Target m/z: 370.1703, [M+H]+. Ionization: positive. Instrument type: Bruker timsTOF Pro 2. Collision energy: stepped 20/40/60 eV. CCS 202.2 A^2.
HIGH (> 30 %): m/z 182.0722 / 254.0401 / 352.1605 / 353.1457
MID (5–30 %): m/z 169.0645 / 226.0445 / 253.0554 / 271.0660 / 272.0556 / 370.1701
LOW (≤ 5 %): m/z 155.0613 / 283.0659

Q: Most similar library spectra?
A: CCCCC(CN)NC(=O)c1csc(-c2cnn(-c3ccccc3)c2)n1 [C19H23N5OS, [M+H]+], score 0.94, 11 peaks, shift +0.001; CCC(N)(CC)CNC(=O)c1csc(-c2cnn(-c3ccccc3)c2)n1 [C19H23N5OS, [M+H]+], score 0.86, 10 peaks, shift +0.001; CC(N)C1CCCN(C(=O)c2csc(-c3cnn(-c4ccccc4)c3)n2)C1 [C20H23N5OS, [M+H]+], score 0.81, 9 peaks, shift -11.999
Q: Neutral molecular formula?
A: C19H23N5OS
Q: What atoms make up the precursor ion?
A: C19H24N5OS+
Q: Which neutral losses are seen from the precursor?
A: H3N (ammonia) to 353.1457, H2O (water) to 352.1605
Q: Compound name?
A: N-(1-amino-4-methylpentan-2-yl)-2-(1-phenyl-1H-pyrazol-4-yl)-1,3-thiazole-4-carboxamide
Q: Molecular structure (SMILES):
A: CC(C)CC(CN)NC(=O)c1csc(-c2cnn(-c3ccccc3)c2)n1
